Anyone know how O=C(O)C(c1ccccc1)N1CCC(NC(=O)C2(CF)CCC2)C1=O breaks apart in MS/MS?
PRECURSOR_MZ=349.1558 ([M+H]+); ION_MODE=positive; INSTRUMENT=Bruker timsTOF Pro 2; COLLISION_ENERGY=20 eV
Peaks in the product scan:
ms2 = [(349.1563,183),(331.1462,182),(303.1507,999),(275.1555,124),(218.0818,37),(189.1026,76),(172.1144,33),(118.0653,33)]
Collision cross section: 182.6
